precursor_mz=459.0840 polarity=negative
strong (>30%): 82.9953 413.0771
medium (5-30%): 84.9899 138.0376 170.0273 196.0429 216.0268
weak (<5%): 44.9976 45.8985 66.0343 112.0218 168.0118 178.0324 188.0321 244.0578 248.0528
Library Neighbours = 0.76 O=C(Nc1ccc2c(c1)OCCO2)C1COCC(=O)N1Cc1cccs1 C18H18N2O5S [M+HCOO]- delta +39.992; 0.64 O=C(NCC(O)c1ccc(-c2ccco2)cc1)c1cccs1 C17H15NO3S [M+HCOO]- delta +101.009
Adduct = [M+HCOO]-
Neutral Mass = 414.0861
Formula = C18H17F3N2O4S
Precursor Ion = C19H18F3N2O6S-
Smiles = O=C(NCc1ccc(OC(F)(F)F)cc1)C1COCC(=O)N1Cc1cccs1
Instrument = Orbitrap ID-X, MSn scans merged into one pseudo-MS2
Collision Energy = stepped or merged NCE 15/20/40/60
